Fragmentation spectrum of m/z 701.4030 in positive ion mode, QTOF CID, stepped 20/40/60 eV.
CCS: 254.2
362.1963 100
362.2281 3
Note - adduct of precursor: [2M+Na]+. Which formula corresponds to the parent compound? C19H25N5O. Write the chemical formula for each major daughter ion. 362.1963 C19H25N5NaO+.
